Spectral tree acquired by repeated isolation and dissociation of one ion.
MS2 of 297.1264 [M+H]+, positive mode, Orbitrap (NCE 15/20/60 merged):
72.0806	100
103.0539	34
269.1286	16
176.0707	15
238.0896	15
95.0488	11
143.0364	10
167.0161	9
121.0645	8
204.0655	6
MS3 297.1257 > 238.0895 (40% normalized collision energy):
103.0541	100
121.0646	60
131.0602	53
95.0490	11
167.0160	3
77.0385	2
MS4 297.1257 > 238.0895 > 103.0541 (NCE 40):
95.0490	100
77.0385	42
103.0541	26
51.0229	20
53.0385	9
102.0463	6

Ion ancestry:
C14H21N2O3S+ -(C2H5NO)-> C12H16NO2S+ -(C4H9NO2S)-> C8H7+
- Neutral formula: C14H20N2O3S
- Report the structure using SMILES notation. C=Cc1ccc(S(=O)(=O)N(CCC)CC(=O)NC)cc1
